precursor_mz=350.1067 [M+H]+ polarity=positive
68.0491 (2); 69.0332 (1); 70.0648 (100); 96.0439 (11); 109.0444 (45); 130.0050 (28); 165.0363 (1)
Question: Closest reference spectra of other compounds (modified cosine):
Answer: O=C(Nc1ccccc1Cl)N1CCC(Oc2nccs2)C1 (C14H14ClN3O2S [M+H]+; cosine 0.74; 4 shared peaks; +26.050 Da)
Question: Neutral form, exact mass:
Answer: 349.0993
Question: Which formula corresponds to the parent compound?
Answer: C17H17ClFN3O2
Question: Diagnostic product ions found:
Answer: 109.0444 = fluorobenzyl; 70.0648 = pyrrolinium (proline/pyrrolidine immonium)
Question: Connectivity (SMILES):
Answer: O=C(NCc1ccc(F)cc1)N1CCC(Oc2ccncc2Cl)C1
Question: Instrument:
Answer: Orbitrap ID-X
Question: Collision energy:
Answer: 60% (normalized)
